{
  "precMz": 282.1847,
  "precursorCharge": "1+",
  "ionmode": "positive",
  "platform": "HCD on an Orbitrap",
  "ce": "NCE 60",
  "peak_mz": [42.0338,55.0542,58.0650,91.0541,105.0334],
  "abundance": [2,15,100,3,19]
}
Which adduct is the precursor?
[M+H]+
Identify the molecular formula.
C19H23NO
Assigned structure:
CN(C)CC1CCOC1(c1ccccc1)c1ccccc1
What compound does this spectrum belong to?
Blarcamesine
